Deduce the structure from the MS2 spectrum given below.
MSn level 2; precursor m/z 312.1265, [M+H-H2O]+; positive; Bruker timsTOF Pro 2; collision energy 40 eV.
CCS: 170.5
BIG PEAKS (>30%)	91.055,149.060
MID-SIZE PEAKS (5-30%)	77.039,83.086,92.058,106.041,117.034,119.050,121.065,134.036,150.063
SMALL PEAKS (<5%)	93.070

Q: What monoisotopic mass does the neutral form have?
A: 329.1297
Q: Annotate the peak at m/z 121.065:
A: C8H9O+
Q: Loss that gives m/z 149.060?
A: C6H13NO2S
Q: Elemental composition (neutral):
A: C15H23NO5S
Q: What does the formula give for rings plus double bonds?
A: 5
Q: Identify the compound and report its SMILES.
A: COC(=O)c1cccc(S(=O)(=O)NC(C)(C)C(C)(C)O)c1C
